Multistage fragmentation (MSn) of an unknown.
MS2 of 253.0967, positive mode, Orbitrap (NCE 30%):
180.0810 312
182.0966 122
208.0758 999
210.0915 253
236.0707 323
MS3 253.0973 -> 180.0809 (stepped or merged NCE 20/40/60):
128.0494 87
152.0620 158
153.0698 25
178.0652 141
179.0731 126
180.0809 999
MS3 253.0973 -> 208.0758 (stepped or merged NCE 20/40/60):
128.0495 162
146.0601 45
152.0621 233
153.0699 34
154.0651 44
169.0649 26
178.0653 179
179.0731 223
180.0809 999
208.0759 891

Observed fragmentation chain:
C15H13N2O2+ -(C2H3NO2)-> C13H10N+
C15H13N2O2+ -(CH3NO)-> C14H10NO+
Adduct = [M+H]+
Formula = C15H12N2O2
Name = Oxcarbazepine
Smiles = c1ccc2c(c1)CC(=O)c1ccccc1N2C(N)=O
